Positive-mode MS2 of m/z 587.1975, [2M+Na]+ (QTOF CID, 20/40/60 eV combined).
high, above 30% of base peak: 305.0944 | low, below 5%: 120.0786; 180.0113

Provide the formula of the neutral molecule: C13H18N2O3S. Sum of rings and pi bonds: 6. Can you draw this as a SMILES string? CCc1ncc(C(=O)NC2(C(=O)O)CCCCC2)s1.
